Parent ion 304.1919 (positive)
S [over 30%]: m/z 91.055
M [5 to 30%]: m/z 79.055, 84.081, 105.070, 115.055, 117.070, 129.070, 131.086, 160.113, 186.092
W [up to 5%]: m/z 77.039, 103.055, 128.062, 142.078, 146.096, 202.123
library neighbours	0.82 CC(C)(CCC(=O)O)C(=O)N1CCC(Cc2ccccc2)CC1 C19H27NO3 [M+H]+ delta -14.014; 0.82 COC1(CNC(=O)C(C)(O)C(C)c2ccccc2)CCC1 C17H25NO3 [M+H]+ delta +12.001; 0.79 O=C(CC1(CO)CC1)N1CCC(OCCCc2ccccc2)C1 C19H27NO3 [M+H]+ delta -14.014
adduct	[M+H]+
neutral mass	303.1834
formula	C18H25NO3
diagnostic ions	84.081 = tetrahydropyridinium (piperidine type), 77.039 = phenyl
smiles	CC1(c2ccccc2)CCCN(C(=O)CC2OCCCO2)C1
instrument	Bruker timsTOF Pro 2
collision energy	60 eV
